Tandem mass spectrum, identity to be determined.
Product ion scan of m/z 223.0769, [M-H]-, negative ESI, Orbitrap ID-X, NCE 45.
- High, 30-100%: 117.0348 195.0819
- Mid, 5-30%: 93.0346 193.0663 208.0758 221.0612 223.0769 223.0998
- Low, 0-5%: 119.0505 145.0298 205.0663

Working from [M-H]-: M = 223.0769 + 1.0073 = 224.0842 Da.
9 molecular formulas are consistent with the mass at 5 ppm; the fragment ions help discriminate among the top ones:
C6H14FN4O2P +1.5 ppm, 86%
C15H12O2 +2.0 ppm, 86%
C5H10F2N6O2 +3.8 ppm, 86%
Candidate C15H12O2 preferred (+2.0 ppm, RDBE 10); candidates such as C5H10F2N6O2 achieve the same coverage only with more heteroatom kinds.
With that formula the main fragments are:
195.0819 C14H11O-, loss of carbon monoxide (CO)
145.0298 C9H5O2-, loss of benzene (C6H6)
117.0348 C8H5O-, loss of C7H6O
93.0346 C6H5O-, loss of C9H6O
Which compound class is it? Phenylpropanoids and polyketides > Linear 1,3-diarylpropanoids
Which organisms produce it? Cryptocarya concinna
We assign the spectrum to 2'-Hydroxychalcone, formula C15H12O2, SMILES O=C(C=Cc1ccccc1)c1ccccc1O.
